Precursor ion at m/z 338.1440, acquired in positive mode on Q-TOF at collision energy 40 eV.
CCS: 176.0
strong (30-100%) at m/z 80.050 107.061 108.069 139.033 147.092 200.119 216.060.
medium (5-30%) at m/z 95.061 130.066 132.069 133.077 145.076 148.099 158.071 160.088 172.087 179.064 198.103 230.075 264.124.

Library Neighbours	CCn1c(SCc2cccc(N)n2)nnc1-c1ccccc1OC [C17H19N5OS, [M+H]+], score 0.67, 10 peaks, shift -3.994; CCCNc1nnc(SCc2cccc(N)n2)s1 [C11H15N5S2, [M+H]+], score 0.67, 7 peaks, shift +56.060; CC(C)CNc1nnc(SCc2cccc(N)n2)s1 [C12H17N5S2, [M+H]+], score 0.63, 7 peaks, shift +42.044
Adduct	[M+H]+
Formula	C18H19N5S
Fragments	200.119 C12H14N3+, 139.033 C6H7N2S+, 108.069 C6H8N2+, 107.061 C6H7N2+, 80.050 C5H6N+
Groups	thioether, benzene ring, pyridine
Smiles	C=CCn1c(SCc2ccnc(N)c2)nnc1-c1ccccc1C
Name	4-({[5-(2-methylphenyl)-4-(prop-2-en-1-yl)-4H-1,2,4-triazol-3-yl]sulfanyl}methyl)pyridin-2-amine
